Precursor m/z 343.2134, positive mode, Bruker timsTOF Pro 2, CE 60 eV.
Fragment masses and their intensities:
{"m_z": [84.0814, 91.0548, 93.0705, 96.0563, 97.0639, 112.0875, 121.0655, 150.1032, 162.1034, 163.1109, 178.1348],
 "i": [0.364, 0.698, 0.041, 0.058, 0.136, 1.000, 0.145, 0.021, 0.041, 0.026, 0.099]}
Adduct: [M+H]+
Formula: C19H26N4O2
Smiles: COc1ccccc1CC(=O)N1CCCCC1c1n[nH]c(C(C)C)n1
